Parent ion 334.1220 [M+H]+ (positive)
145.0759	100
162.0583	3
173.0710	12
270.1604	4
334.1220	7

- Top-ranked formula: C16H19N3O3S
- The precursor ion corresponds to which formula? C16H20N3O3S+
- Structural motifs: amide, sulfone, pyridine, pyrrolidine, imidazole
- Suggested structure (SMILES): Cc1cccn2cc(CC(=O)N3CC4CS(=O)(=O)CC4C3)nc12
- Which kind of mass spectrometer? Orbitrap ID-X
- CE: NCE 45
